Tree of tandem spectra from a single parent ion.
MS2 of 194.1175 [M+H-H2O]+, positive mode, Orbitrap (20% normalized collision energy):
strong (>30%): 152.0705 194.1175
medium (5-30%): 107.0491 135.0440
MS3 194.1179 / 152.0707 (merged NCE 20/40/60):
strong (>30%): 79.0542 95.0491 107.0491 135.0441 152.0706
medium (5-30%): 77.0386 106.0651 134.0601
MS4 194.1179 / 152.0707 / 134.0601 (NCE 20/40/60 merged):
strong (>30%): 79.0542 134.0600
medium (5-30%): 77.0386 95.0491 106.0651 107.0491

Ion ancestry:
C11H16NO2+, minus C3H6 gives C8H10NO2+, minus H2O gives C8H8NO+
Formula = C11H17NO3
Name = Isoproterenol
Smiles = Oc1ccc(C(O)CNC(C)C)cc1O
